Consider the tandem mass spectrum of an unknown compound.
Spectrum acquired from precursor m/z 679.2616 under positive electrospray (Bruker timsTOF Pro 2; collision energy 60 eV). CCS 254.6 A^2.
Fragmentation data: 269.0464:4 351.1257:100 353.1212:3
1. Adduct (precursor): [2M+Na]+
2. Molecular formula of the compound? C17H20N4OS
3. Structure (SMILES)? O=C(c1csc(-c2ncccn2)n1)N(C1CCCCC1)C1CC1
